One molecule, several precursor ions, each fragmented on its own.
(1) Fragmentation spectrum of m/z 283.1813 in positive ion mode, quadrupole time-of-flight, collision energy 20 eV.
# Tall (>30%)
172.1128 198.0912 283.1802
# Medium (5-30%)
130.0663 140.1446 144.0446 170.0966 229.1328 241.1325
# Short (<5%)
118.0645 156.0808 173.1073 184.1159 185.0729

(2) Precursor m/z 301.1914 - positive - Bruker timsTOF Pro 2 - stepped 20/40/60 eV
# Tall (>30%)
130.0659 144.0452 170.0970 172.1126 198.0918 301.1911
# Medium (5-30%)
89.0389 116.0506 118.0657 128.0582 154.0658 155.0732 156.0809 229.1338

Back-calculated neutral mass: 300.1846 from 283.1813 as [M+H-H2O]+, 300.1841 from 301.1914 as [M+H]+.
Question: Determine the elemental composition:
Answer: C18H24N2O2
Question: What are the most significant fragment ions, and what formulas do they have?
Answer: from the [M+H]+ precursor, 198.0918 C13H12NO+; 172.1126 C12H14N+; 170.0970 C12H12N+; 144.0452 C9H6NO+; 130.0659 C9H8N+
Question: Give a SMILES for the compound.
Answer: CCC(O)CCNC(=O)c1cc2ccccc2n1CC1CC1
Question: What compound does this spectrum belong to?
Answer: 1-(cyclopropylmethyl)-N-(3-hydroxypentyl)-1H-indole-2-carboxamide
